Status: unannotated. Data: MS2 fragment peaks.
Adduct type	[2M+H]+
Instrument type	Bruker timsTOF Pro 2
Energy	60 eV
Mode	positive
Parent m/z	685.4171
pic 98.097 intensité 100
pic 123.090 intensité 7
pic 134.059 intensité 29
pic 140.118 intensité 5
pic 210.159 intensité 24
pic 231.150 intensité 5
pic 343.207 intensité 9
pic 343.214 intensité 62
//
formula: C19H26N4O2
rdbe: 9
smiles: Cc1ccc(CC(=O)N2CCCCCC2c2noc(C(C)C)n2)cn1
name: 2-(6-methylpyridin-3-yl)-1-{2-[5-(propan-2-yl)-1,2,4-oxadiazol-3-yl]azepan-1-yl}ethan-1-one
